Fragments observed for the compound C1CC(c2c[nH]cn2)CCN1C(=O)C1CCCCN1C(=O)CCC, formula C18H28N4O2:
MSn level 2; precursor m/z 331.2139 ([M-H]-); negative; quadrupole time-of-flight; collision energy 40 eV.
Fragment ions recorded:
106.0534 : 4 <C6H6N2->
121.0764 : 27 <C7H9N2->
127.0874 : 5 <C6H11N2O->
148.0875 : 3 <C8H10N3->
150.1035 : 100 <C8H12N3->
180.1026 : 5 <C10H14NO2->
261.1729 : 3 <C14H21N4O->
